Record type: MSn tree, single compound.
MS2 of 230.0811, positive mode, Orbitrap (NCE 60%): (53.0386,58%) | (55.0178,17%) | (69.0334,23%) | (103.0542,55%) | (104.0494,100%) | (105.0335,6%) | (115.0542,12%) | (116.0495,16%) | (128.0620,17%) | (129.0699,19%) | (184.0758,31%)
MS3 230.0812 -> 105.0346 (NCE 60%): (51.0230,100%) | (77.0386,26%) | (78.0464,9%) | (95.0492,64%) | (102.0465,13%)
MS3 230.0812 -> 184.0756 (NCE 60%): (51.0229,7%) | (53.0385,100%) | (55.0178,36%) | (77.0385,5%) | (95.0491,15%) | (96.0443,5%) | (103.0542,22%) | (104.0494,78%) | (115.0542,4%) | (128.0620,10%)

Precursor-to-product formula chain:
C13H12NO3+ -(CH2O2)-> C12H10NO+
{"adduct": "[M+H]+", "formula": "C13H11NO3", "smiles": "O=C(O)c1nc(-c2ccccc2)oc1C1CC1", "name": "5-CYCLOPROPYL-2-PHENYL-1,3-OXAZOLE-4-CARBOXYLIC ACID"}
